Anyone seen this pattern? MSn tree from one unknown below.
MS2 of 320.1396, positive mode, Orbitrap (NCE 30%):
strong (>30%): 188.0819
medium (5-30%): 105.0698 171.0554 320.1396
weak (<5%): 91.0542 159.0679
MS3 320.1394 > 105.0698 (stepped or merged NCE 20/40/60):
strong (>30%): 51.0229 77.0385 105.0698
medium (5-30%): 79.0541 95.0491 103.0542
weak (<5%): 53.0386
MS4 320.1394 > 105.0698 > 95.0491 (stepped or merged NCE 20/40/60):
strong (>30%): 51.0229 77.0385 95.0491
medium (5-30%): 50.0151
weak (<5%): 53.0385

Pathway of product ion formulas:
C19H18N3O2+ -(C11H9N3O2)-> C8H9+
Adduct	[M+H]+
Formula	C19H17N3O2
Smiles	O=C(CCc1ccccc1)NN=Cc1ccc2cccc(O)c2n1
